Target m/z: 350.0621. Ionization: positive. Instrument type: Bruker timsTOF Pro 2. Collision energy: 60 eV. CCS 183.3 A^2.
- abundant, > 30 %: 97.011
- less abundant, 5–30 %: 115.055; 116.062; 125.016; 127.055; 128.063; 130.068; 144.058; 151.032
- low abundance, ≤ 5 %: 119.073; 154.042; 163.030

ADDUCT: [M+H]+
CANDIDATE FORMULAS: C10H15F4N3O2S2 (+1.8 ppm), C17H16ClNO3S (+2.5 ppm), C12H8FN7O5 (-6.5 ppm), C10H13ClFN7O2S (+6.9 ppm); 107 CHNOPSFCl formulas within 10 ppm
FORMULA: C17H16ClNO3S
DIAGNOSTIC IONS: 125.016 = chlorobenzyl
SMILES: O=C(O)C1CN(C(=O)Cc2ccsc2)CC1c1ccc(Cl)cc1
